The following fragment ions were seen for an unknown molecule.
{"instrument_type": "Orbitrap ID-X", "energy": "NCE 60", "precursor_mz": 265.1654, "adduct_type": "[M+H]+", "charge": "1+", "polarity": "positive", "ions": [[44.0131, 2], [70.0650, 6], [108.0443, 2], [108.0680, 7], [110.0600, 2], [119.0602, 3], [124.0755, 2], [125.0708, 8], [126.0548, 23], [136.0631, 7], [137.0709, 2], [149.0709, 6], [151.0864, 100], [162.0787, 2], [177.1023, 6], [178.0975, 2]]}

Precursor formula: C13H21N4O2+
Looking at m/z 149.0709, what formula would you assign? C8H9N2O+
Proposed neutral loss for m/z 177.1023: C3H8N2O
Q: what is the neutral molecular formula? C13H20N4O2
Rings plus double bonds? 6
Can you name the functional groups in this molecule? methoxy; aniline nitrogen; urea; pyridine; piperazine
Any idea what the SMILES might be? CCNC(=O)N1CCN(c2cc(OC)ccn2)CC1
